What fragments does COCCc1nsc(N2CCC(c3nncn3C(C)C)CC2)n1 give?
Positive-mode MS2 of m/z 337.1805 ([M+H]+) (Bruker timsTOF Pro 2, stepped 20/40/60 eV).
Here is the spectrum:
m/z;I [%]
82.0651;7
96.0556;5
108.0565;5
113.0171;10
114.0375;3
124.0875;4
136.0875;17
150.0904;12
151.0977;11
178.1091;19
183.0703;10
210.0814;7
263.1077;42
265.1044;3
295.1336;31
337.1806;100
Collision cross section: 173.9
